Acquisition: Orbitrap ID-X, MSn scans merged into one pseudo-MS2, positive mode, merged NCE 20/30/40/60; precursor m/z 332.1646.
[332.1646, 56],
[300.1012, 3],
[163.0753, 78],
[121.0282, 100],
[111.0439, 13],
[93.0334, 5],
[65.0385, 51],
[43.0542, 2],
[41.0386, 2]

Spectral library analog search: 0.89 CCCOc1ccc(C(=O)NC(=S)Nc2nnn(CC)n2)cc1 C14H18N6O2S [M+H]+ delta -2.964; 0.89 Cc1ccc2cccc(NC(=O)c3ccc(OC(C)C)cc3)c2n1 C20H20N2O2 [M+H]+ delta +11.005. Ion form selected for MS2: [M+H]+. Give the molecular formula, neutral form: C22H21NO2. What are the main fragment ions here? 163.0753 C10H11O2+, 121.0282 C7H5O2+, 93.0334 C6H5O+, 65.0385 C5H5+. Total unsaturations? 13. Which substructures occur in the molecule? amide; benzene ring. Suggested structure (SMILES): O(CCC)c1ccc(C(=O)Nc2ccc3c4c(cccc24)CC3)cc1.
